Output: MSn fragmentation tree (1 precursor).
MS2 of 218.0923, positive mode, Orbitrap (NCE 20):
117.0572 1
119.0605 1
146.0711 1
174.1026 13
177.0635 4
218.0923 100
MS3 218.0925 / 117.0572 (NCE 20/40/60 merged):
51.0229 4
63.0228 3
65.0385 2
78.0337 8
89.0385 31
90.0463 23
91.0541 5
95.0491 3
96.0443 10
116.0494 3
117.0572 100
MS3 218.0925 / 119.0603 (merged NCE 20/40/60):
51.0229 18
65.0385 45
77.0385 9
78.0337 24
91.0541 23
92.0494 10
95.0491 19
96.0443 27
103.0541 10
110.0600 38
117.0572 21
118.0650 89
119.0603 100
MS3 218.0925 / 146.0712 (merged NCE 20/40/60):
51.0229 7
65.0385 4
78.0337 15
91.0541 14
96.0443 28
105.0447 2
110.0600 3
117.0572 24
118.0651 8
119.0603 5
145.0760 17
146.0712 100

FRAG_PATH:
C11H12N3O2+, minus C3H4O2 gives C8H8N3+
{"adduct": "[M+H]+", "formula": "C11H11N3O2", "smiles": "CCc1c(C(=O)O)cnn1-c1ccccn1"}
